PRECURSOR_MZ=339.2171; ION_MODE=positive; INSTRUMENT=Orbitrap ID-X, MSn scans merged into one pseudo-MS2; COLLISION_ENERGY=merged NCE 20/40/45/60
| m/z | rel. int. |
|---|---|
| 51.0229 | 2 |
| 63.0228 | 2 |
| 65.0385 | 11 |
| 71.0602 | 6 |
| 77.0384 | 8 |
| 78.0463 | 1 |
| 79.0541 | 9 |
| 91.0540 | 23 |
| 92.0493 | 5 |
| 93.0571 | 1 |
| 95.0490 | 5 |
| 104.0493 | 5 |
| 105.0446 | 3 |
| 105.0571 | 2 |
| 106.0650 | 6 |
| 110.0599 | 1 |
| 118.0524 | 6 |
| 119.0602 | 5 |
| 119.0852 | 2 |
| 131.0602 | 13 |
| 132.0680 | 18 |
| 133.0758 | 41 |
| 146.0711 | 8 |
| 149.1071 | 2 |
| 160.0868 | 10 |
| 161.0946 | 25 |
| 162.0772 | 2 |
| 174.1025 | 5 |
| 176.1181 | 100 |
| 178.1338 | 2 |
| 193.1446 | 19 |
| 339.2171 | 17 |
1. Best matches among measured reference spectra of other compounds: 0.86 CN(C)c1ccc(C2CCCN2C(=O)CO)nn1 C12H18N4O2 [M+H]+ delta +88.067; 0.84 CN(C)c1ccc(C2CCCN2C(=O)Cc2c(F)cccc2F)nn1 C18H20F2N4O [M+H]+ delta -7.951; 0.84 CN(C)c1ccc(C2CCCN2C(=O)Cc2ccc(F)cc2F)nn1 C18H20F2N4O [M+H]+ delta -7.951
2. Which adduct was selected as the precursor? [M+H]+
3. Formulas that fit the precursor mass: C20H34S2 (-1.1 ppm), C16H31FO6 (-1.9 ppm), C17H32F2O2S (+2.1 ppm), C20H26N4O (-2.5 ppm), C12H28ClFN8 (-3.3 ppm); 13 CHNOPSFCl formulas within 5 ppm
4. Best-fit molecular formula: C20H26N4O
5. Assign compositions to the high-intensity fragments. 193.1446 C10H17N4+, 176.1181 C10H14N3+, 161.0946 C9H11N3+, 160.0868 C9H10N3+, 133.0758 C8H9N2+, 132.0680 C8H8N2+, 131.0602 C8H7N2+, 91.0540 C7H7+
6. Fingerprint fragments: 91.0540 = benzyl/tropylium; 77.0384 = phenyl
7. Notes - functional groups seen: amide, benzene ring, pyrimidine
8. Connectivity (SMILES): CCC(C(=O)NC1CCc2nc(N(C)C)ncc2C1)c1ccccc1
9. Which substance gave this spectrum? N-[2-(dimethylamino)-5,6,7,8-tetrahydroquinazolin-6-yl]-2-phenylbutanamide
